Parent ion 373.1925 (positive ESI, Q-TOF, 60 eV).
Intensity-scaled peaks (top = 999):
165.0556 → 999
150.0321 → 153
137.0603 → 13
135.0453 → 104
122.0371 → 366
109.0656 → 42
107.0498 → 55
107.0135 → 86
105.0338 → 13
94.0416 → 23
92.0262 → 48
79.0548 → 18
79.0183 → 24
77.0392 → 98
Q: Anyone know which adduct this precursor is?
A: [M+H]+
Q: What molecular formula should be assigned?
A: C21H25FN2O3
Q: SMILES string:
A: COc1ccc(C(=O)N2CCC(NCc3cccc(F)c3)CC2)c(OC)c1
